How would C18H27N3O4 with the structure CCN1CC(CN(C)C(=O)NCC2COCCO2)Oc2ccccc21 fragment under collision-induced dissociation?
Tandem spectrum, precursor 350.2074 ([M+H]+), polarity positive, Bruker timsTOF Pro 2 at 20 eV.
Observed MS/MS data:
[(207.150, 100) [C12H19N2O+] (350.207, 79) [C18H28N3O4+] (174.092, 15) [C11H12NO+] (233.129, 10) [C13H17N2O2+] (176.144, 7) (176.107, 6) [C11H14NO+] (179.082, 4) [C9H11N2O2+] (148.076, 3) [C9H10NO+]]
